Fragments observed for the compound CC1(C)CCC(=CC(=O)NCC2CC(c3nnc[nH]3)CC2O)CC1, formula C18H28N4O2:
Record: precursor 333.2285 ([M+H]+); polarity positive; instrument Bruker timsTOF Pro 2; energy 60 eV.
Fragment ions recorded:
ABUNDANT (above 30% of base peak)	81.0704 107.0859 79.0548
LESS ABUNDANT (5-30%)	91.0547 148.0873 151.1121 81.0339 120.0559 105.0704 95.0859 109.1016 123.1171 67.0550 77.0391 133.0640
LOW ABUNDANCE (below 5%)	93.0705 136.0875 70.0406 83.0861 133.1018
CCS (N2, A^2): 190.1
